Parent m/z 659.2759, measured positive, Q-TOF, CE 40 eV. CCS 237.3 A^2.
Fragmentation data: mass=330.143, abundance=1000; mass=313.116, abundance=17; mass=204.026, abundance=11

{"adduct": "[2M+H]+", "formula": "C15H18F3N3O2", "smiles": "NC12CCCC1CN(C(=O)c1cccn(CC(F)(F)F)c1=O)C2"}
